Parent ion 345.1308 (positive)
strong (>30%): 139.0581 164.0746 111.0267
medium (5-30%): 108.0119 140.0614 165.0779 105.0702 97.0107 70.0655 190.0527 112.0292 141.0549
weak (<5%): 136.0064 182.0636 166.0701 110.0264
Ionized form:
[M+H]+
Candidate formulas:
C23H20OS (+0.1 ppm), C15H24N2O3S2 (+2.0 ppm), C10H17ClN10O2 (+3.1 ppm), C12H20N6O4S (-9.2 ppm), C11H26ClN4O2PS (+9.5 ppm); 80 CHNOPSFCl formulas within 10 ppm
Assigned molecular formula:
C15H24N2O3S2
What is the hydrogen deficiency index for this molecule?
5
SMILES:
Cc1ccc(CC(C)NC(=O)N2CCS(=O)(=O)C(C)C2C)s1
Which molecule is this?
2,3-dimethyl-N-[1-(5-methylthiophen-2-yl)propan-2-yl]-1,1-dioxo-1lambda6-thiomorpholine-4-carboxamide
Instrument:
Bruker timsTOF Pro 2
CE:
40 eV
CCS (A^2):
177.6
